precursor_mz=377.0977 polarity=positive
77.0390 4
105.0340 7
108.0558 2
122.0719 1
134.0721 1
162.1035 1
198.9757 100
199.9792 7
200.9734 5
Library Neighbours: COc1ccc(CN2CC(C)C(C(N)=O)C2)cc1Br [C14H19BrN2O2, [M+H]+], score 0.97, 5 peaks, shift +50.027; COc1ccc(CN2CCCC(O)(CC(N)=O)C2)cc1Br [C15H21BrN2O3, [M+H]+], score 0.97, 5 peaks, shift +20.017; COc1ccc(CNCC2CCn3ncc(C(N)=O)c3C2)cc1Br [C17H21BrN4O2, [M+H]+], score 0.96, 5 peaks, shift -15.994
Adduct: [M+H]+
Formula: C17H21BrN4O
Fragments: 198.9757 C8H8BrO+; 105.0340 C7H5O+; 77.0390 C6H5+
Smiles: c1(OC)ccc(CNC2CCN(c3ncccn3)CC2)cc1Br
Instrument: Bruker timsTOF Pro 2
Collision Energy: 40 eV
Ccs: 181.6
